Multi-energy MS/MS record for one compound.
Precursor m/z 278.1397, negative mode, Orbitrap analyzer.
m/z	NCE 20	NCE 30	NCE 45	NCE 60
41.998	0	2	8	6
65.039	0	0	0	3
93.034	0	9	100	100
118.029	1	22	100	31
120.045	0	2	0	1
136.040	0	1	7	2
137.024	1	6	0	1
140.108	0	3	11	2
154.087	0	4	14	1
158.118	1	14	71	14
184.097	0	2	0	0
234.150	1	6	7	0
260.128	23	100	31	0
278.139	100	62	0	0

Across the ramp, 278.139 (C15H20NO4-) is the base peak at the low end and 93.034 (C6H5O-) at the high end.
1. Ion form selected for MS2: [M-H]-
2. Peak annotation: 260.128 C15H18NO3-; 158.118 C8H16NO2-; 140.108 C8H14NO-; 118.029 C7H4NO-; 93.034 C6H5O-
3. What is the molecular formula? C15H21NO4
4. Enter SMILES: O=C(O)CCCCCCCNC(=O)c1ccccc1O
5. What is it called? Salcaprozic acid
